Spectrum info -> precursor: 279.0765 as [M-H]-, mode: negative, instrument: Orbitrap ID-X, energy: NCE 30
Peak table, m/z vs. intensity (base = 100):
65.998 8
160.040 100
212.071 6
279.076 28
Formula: C16H12N2O3
Smiles: c1ccccc1NC(=O)C(C#N)=Cc1ccc(O)c(O)c1
